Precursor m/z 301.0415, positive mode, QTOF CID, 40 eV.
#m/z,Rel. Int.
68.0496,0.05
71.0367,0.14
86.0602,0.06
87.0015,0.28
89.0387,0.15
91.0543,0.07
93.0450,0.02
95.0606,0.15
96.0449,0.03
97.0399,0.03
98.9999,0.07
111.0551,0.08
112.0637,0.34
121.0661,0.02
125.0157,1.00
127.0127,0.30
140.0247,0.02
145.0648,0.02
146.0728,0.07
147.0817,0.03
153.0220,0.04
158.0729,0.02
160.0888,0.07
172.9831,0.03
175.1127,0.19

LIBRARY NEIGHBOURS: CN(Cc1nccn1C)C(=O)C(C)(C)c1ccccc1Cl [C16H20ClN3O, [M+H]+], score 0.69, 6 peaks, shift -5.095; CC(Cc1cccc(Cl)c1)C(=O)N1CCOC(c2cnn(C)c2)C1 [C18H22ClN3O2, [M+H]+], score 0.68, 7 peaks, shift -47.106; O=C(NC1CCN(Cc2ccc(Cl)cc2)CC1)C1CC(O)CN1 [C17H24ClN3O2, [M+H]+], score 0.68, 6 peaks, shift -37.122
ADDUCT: [M+H]+
NEUTRAL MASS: 300.0335
FORMULA: C12H13ClN2O3S
SMILES: Cc1ccc(S(=O)(=O)Nc2onc(C)c2C)cc1Cl
